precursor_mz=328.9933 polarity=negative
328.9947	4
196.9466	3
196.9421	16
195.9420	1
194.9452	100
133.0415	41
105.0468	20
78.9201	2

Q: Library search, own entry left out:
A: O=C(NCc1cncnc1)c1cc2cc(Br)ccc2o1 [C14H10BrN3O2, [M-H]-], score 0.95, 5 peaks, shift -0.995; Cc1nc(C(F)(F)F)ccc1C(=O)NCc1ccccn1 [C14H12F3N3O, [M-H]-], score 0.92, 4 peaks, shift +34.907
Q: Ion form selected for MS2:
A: [M-H]-
Q: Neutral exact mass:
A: 330.0004
Q: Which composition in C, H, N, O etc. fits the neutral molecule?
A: C15H11BrN2O2
Q: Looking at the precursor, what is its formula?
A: C15H10BrN2O2-
Q: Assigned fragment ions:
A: 194.9452 C8H4BrO-; 133.0415 C7H5N2O-; 105.0468 C6H5N2-
Q: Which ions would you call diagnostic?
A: 78.9201 = bromide
Q: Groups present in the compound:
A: amide, benzene ring, pyridine, furan, aryl bromide
Q: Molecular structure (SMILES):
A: O=C(NCc1ccncc1)c1cc2cc(Br)ccc2o1
Q: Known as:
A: 5-bromo-N-[(pyridin-4-yl)methyl]-1-benzofuran-2-carboxamide
Q: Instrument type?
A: Bruker timsTOF Pro 2
Q: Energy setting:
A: 20 eV
Q: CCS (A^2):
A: 172.3
